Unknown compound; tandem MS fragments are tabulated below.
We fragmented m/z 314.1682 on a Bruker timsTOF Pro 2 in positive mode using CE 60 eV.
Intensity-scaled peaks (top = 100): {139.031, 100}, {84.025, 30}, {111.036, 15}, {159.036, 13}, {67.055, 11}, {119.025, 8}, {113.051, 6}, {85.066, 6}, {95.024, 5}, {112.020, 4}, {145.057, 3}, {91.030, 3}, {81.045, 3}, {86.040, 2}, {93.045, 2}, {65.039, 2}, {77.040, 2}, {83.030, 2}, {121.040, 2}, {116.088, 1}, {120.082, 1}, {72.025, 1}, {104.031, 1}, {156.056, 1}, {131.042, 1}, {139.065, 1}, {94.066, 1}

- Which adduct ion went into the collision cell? [M+H]+
- Mass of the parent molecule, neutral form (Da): 313.1602
- Precursor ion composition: C15H22F2N3O2+
- Fragment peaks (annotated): 159.036 C6H5F2N2O+, 113.051 C5H6FN2+, 111.036 C5H4FN2+, 95.024 C4H3N2O+, 85.066 C5H9O+, 67.055 C5H7+
- Calculated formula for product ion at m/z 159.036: C6H5F2N2O+
- Which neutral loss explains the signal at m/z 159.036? C9H17NO
- Composition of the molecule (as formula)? C15H21F2N3O2
- Calculate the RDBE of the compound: 6
- Which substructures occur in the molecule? amide, morpholine, pyrazole
- Which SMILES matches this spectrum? CC1(C)CN(C(=O)c2ccnn2CC(F)F)C2CCCC2O1
